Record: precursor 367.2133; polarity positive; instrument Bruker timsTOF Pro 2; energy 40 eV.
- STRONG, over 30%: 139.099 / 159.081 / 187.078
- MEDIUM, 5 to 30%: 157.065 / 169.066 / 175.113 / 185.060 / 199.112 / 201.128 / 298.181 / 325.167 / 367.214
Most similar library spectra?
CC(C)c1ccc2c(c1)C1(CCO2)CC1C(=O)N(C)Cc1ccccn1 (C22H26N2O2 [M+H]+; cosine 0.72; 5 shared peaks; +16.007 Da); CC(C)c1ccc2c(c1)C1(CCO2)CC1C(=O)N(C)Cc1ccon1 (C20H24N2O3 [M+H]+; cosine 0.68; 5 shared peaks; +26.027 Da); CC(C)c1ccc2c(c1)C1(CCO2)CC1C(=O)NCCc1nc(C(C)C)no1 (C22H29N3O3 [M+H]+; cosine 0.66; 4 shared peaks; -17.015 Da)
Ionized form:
[M+H]+
Anyone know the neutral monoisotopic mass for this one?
366.2056
Which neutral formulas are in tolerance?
C21H26N4O2 (+1.2 ppm), C20H30O6 (+4.9 ppm), C9H23F5N10 (+9.0 ppm); 42 CHNOPSFCl formulas within 10 ppm
Write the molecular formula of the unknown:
C21H26N4O2
Main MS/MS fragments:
325.167 C18H21N4O2+, 201.128 C14H17O+, 199.112 C14H15O+, 187.078 C12H11O2+, 175.113 C12H15O+, 169.066 C12H9O+, 159.081 C11H11O+, 139.099 C6H11N4+
Suggested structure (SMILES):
CC(C)c1ccc2c(c1)C1(CCO2)CC1C(=O)N1CCn2cnnc2C1C
